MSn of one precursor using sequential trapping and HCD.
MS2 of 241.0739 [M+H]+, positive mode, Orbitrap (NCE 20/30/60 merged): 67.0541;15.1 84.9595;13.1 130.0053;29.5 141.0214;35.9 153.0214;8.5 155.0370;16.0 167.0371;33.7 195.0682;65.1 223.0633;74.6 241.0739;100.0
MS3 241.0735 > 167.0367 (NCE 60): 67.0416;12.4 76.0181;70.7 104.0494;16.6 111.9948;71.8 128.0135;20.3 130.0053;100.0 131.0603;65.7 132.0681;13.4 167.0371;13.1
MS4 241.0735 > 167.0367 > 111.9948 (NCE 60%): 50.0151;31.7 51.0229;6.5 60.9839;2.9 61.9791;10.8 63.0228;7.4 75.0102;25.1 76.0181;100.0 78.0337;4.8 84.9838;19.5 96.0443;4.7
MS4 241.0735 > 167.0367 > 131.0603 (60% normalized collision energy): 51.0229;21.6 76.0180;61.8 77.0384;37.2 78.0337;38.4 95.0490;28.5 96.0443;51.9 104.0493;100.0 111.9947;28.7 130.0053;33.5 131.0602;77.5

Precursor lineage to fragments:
C11H14ClN2O2+ -(C3H6O2)-> C8H8ClN2+ -(C3H5N)-> C5H3ClN+
C11H14ClN2O2+ -(C3H6O2)-> C8H8ClN2+ -(ClH)-> C8H7N2+
FORMULA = C11H13ClN2O2
SMILES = C1CCC(C(=O)O)CN1c1ncccc1Cl
NAME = 1-(3-chloropyridin-2-yl)piperidine-3-carboxylic acid
